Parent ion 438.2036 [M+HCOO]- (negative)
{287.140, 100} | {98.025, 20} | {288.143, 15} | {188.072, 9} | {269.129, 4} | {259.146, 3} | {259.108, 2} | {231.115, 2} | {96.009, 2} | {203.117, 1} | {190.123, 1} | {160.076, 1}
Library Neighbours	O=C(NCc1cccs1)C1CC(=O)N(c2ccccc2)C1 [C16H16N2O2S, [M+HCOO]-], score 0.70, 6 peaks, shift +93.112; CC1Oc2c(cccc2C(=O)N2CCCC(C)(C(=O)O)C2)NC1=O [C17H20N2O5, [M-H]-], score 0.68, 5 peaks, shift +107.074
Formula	C23H27N3O3
Fragments	287.140 C16H19N2O3-, 188.072 C11H10NO2-, 98.025 C4H4NO2-
Smiles	C1(C(=O)NCc2cccc(C(=O)NC(C)CC)c2)CC(=O)N(c2ccccc2)C1
Name	N-({3-[(butan-2-yl)carbamoyl]phenyl}methyl)-5-oxo-1-phenylpyrrolidine-3-carboxamide
Instrument	Bruker timsTOF Pro 2
Collision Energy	40 eV
Ccs	206.9
